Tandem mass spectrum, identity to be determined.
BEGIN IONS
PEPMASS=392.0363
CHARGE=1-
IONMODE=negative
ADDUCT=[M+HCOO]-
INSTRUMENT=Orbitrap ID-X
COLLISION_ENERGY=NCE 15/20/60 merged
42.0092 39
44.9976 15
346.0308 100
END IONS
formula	C14H14BrN5O
smiles	Cc1cc(-c2ccc(CNc3nnnn3C)o2)ccc1Br
